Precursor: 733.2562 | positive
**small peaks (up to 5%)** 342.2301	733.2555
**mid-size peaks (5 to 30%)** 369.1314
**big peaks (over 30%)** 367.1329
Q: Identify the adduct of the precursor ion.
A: [2M+H]+
Q: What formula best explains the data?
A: C17H22N2O5S
Q: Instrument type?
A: Bruker timsTOF Pro 2
Q: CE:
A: 20 eV
Q: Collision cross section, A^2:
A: 261.1
